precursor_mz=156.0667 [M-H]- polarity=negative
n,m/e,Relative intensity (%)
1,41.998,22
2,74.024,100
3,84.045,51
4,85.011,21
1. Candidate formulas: C7H11NO3 (+0.5 ppm)
2. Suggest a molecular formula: C7H11NO3
3. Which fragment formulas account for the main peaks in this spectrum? 84.045 C4H6NO-; 74.024 C2H4NO2-; 41.998 CNO-
4. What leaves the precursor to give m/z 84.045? C3H4O2
5. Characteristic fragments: 74.024 = glycinate, 41.998 = cyanate
6. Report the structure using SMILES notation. C1(C(=O)NCC(=O)O)CCC1
7. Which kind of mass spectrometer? Orbitrap ID-X
8. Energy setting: NCE 60
